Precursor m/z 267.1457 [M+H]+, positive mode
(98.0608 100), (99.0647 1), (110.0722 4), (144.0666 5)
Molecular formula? C12H18N4O3
Give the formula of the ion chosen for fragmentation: C12H19N4O3+
For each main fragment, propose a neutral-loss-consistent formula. 144.0666 C6H10NO3+; 110.0722 C5H8N3+; 98.0608 C5H8NO+
Suggested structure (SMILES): C(CC(=O)N(CC(=O)O)C1CCC1)Cn1cncn1
Any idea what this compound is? 2-[N-cyclobutyl-4-(1H-1,2,4-triazol-1-yl)butanamido]acetic acid
Instrument: Bruker timsTOF Pro 2
CE: 60 eV
Collision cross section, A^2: 155.5
